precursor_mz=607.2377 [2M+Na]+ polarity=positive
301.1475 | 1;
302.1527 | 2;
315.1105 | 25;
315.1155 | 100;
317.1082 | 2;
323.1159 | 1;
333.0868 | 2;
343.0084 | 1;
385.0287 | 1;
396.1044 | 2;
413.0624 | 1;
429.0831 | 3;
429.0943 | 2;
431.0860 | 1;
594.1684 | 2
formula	C15H20N2O2S
precursor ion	C30H40N4NaO4S2+
instrument	Bruker timsTOF Pro 2
collision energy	20 eV
ccs	235.8
